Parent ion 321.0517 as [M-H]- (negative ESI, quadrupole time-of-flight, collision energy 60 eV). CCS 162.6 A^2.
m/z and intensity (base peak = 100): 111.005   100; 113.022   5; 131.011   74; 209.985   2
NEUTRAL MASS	322.0599
PRECURSOR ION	C12H12F3N2O3S-
FRAGMENTS	131.011 C6H2F3-; 111.005 C6HF2-
FORMULA	C12H13F3N2O3S
RDBE	6
GROUPS	lactam, sulfonamide, benzene ring, aryl fluoride
SMILES	O=C1NCCCCC1NS(=O)(=O)c1ccc(F)c(F)c1F
